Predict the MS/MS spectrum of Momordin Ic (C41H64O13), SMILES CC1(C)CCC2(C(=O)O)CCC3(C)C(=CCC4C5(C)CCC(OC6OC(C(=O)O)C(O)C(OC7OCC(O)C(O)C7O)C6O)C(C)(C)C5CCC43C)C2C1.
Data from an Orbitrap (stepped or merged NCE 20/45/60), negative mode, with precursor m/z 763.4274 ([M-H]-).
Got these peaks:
MZ <- c(59.0134, 71.0134, 75.0081, 83.0133, 85.0290, 89.0239, 95.0134, 99.0081, 111.0083, 113.0239, 139.0029, 455.3514, 483.3446, 551.3741, 569.3846, 763.4252)
y <- c(34, 30, 16, 13, 36, 31, 23, 20, 26, 41, 20, 29, 16, 28, 23, 100)
